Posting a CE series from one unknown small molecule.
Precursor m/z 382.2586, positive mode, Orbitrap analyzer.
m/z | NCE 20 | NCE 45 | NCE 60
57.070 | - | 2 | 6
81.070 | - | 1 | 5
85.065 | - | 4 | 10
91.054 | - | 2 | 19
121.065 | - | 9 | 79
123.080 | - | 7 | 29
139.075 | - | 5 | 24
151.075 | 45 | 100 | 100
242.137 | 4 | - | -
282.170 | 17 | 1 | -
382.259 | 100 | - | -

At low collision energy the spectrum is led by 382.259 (C21H36NO5+); at high energy, 151.075 (C9H11O2+) takes over.
ADDUCT	[M+H]+
FRAGMENTS	282.170 C15H24NO4+, 151.075 C9H11O2+, 139.075 C8H11O2+, 123.080 C8H11O+, 121.065 C8H9O+, 91.054 C7H7+, 85.065 C5H9O+
FORMULA	C21H35NO5
SMILES	COc1ccc(OC)c(COCC(O)CN2C(C)(C)CC(O)CC2(C)C)c1
